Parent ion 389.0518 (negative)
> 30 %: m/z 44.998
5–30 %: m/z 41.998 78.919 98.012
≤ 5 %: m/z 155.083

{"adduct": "[M+HCOO]-", "formula": "C14H18BrFN2O2", "name": "2-[1-(3-bromo-5-fluoro-2-methylphenyl)-N-(2-methylpropyl)formamido]acetamide", "smiles": "Cc1c(Br)cc(F)cc1C(=O)N(CC(N)=O)CC(C)C", "instrument": "Orbitrap ID-X", "collision_energy": "NCE 60%"}
